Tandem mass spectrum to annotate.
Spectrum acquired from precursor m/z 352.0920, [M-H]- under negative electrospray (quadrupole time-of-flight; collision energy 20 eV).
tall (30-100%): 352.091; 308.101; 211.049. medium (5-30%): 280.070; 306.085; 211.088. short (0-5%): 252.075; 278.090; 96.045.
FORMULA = C16H14F3N3O3
SMILES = O=C(O)C1CCCN1C(=O)c1ccc(-n2ccc(C(F)(F)F)n2)cc1
